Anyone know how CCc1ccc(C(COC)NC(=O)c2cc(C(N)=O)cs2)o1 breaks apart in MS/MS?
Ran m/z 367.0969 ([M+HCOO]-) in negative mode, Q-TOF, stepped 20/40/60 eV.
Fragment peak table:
strong (>30%): 321.0914 126.0025
medium (5-30%): 82.9949
CCS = 188.1
